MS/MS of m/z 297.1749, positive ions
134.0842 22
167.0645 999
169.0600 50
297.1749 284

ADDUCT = [M+H]+
CANDIDATE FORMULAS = C14H24N4OS (+1.8 ppm), C11H25FN4O2S (-2.0 ppm), C10H24N4O6 (-6.6 ppm); 18 CHNOPSFCl formulas within 10 ppm
FORMULA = C14H24N4OS
FRAGMENTS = 167.0645 C8H11N2S+
GROUPS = amide; tertiary amine; thiazole
SMILES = CC(C)CN(CC(N)=O)Cc1csc(N(C)C2CC2)n1
INSTRUMENT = Bruker timsTOF Pro 2
COLLISION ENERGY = 20 eV
CCS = 166.2
